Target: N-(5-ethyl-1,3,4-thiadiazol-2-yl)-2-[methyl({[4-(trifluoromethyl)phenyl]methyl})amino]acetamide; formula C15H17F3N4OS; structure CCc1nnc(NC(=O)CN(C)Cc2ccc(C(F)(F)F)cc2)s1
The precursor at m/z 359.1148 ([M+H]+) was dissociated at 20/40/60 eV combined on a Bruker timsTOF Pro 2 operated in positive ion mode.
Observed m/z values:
159.0424 (1000) 202.0844 (648) 359.1156 (145) 109.0452 (98)
